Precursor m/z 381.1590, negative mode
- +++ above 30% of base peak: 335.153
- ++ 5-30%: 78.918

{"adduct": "[M+HCOO]-", "formula": "C18H25ClN2O2", "fragments": "335.153 C18H24ClN2O2-", "instrument": "Orbitrap ID-X", "collision_energy": "20% (normalized)"}
